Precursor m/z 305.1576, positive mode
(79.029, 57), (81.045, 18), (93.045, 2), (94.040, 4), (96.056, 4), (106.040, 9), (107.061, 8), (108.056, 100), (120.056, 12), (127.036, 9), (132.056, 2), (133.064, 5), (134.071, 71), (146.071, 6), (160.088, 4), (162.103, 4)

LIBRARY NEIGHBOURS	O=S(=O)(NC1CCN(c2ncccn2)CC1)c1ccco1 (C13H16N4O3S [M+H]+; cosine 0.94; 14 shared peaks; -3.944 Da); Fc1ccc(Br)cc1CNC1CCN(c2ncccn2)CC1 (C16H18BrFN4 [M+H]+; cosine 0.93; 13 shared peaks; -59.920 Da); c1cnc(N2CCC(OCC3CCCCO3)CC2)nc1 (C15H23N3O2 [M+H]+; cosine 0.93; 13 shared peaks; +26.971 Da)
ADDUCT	[M+H]+
FORMULA	C16H18F2N4
FRAGMENTS	134.071 C7H8N3+; 127.036 C7H5F2+; 120.056 C6H6N3+; 108.056 C5H6N3+; 107.061 C6H7N2+; 106.040 C5H4N3+; 81.045 C4H5N2+; 79.029 C4H3N2+
SMILES	Fc1ccc(F)c(CNC2CCN(c3ncccn3)CC2)c1
NAME	N-[(2,5-difluorophenyl)methyl]-1-(pyrimidin-2-yl)piperidin-4-amine
INSTRUMENT	Bruker timsTOF Pro 2
COLLISION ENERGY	60 eV
CCS	169.3
